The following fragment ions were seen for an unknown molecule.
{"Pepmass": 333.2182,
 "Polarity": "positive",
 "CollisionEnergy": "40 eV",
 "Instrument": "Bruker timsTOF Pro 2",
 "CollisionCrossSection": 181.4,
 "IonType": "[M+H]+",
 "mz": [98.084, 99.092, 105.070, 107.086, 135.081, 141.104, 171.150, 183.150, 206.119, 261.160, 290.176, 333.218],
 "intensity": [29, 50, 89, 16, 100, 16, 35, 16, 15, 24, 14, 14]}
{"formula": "C19H28N2O3", "smiles": "C1CN(CC2CCOC2)CCN1C(=O)COc1cc(C)cc(C)c1"}
